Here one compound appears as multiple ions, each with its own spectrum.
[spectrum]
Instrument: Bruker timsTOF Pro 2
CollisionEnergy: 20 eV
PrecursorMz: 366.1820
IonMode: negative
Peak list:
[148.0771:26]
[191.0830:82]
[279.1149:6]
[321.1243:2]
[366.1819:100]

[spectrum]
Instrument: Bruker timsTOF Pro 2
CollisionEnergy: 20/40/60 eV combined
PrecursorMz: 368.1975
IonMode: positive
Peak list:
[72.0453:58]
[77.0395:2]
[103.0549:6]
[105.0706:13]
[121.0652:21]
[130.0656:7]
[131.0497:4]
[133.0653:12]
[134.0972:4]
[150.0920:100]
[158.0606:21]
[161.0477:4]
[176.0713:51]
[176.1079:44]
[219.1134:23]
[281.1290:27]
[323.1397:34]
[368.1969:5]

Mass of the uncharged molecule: 367.1893 from 366.1820 as [M-H]-; 367.1902 from 368.1975 as [M+H]+.
1. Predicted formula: C21H25N3O3
2. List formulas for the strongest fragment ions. from the [M-H]- precursor, 279.1149 C17H15N2O2-; 191.0830 C10H11N2O2-; 148.0771 C9H10NO-
3. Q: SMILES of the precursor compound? CN(C)C(=O)CC(NC(=O)N1CCc2ccc(O)cc2C1)c1ccccc1
4. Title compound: 3-[(7-hydroxy-1,2,3,4-tetrahydroisoquinoline-2-carbonyl)amino]-N,N-dimethyl-3-phenylpropanamide
